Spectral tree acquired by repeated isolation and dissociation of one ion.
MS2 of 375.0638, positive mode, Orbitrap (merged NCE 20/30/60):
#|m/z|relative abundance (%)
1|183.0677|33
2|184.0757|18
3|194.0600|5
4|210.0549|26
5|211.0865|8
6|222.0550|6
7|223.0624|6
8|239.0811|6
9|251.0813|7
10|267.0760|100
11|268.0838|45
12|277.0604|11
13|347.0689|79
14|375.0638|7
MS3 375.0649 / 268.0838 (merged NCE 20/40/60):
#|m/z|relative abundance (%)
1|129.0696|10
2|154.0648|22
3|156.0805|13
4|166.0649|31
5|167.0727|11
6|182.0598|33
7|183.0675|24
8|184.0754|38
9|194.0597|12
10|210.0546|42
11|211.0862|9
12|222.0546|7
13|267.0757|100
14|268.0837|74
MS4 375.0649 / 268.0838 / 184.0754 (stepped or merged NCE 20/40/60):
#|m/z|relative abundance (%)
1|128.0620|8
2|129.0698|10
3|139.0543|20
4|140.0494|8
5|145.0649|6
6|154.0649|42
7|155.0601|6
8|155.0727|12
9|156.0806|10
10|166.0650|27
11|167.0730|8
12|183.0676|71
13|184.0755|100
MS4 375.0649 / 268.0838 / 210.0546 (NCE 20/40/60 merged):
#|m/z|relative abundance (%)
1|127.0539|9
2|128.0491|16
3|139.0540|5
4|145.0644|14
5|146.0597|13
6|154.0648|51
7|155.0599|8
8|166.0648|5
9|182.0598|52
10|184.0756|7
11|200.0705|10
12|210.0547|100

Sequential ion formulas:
C17H15N2O6S+, minus C2H3O3S gives C15H12N2O3+
- Fragmented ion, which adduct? [M+H]+
- Predicted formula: C17H14N2O6S
- Can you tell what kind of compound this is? Organoheterocyclic compounds > Benzopyrans > 1-benzopyrans
- Library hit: Iguratimod
- Resolved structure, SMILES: CS(=O)(=O)Nc1cc2occ(NC=O)c(=O)c2cc1Oc1ccccc1
